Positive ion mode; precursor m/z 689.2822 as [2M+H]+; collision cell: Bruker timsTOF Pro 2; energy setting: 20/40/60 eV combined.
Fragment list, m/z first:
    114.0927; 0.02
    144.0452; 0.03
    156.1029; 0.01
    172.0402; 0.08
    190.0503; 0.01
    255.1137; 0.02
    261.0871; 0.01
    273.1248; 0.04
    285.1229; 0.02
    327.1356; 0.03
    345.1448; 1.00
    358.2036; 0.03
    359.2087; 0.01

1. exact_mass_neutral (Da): 344.1372
2. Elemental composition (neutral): C18H20N2O5
3. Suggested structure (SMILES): O=C(O)CCN(CC1CCCO1)C(=O)c1cc2ccccc2c(=O)[nH]1
